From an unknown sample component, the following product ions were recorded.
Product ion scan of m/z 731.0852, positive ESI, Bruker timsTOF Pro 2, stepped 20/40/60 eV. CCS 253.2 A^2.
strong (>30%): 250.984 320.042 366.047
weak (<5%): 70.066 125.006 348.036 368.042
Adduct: [2M+H]+
Neutral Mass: 365.0392
Precursor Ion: C32H31N2O10S4+
Fragments: 366.047 C16H16NO5S2+, 320.042 C15H14NO3S2+, 250.984 C11H7O3S2+
Formula: C16H15NO5S2
Rdbe: 10
Groups: carboxylic acid, amide, sulfone, benzene ring, pyrrolidine, thiophene
Smiles: O=C(O)C1CCCN1C(=O)c1ccc(S(=O)(=O)c2ccccc2)s1
